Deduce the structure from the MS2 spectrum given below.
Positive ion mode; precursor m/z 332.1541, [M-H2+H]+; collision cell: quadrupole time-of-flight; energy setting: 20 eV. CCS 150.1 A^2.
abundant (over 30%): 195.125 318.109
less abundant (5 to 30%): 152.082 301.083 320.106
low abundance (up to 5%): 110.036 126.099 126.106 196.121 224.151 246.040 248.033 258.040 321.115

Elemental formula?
C16H23N5OS
Functional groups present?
tertiary amine; urea; thiophene; pyrazole
In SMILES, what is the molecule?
CCCn1cc(NC(=O)NCCN2CCc3sccc3C2)cn1
